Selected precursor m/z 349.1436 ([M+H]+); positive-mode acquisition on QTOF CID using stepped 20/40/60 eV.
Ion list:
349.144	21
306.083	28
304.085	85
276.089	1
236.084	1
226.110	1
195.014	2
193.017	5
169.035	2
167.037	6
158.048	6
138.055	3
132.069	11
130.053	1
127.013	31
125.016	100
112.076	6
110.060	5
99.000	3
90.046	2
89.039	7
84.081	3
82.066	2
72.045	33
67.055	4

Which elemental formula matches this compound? C17H21ClN4O2
Assigned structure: C1(c2nc(Cc3ccc(Cl)cc3)no2)CCN(C(=O)N(C)C)CC1
